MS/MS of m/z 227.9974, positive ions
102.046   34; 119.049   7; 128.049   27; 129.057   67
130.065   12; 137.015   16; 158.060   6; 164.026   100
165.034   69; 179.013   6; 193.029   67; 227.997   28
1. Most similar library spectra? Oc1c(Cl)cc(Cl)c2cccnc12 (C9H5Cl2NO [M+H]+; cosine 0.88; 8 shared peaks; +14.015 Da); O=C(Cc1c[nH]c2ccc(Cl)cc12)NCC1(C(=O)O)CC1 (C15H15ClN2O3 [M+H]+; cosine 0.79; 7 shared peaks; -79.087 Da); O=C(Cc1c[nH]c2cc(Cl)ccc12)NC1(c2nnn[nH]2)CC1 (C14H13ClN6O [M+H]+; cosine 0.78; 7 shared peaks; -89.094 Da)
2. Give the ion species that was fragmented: [M+H]+
3. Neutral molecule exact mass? 226.9905
4. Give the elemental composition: C10H7Cl2NO
5. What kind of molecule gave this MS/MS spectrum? Haloquinolines
6. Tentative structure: c1(Cl)cc(Cl)c2ccc(C)nc2c1O
7. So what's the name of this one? Chlorquinaldol
8. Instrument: Orbitrap ID-X
9. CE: 60% (normalized)
